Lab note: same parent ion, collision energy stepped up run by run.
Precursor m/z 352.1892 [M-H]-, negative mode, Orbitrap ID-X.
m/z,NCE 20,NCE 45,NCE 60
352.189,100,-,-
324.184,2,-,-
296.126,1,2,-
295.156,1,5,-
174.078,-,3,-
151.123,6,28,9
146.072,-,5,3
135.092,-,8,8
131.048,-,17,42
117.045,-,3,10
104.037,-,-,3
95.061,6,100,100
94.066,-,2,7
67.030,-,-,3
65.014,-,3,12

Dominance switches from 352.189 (C18H22N7O-) to 95.061 (C5H7N2-) across the collision energy range.
FRAGMENTS	151.123 C9H15N2-, 95.061 C5H7N2-
FORMULA	C18H23N7O
NAME	1-tert-butyl-5-ethyl-N-[3-(1-methyl-1H-1,2,3,4-tetrazol-5-yl)phenyl]-1H-pyrazole-4-carboxamide
SMILES	CCc1c(C(=O)Nc2cccc(-c3nnnn3C)c2)cnn1C(C)(C)C
